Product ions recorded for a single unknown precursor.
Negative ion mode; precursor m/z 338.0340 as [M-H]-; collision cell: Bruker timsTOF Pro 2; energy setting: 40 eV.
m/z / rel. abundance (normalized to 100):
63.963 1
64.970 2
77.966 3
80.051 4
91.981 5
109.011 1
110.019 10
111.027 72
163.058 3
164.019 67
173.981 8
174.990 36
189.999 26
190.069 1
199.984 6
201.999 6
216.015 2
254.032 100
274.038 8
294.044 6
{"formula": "C12H15F2NO4S2", "smiles": "Cc1cc(C)c(S(=O)(=O)N2CCC(F)(F)C(C(=O)O)C2)s1"}
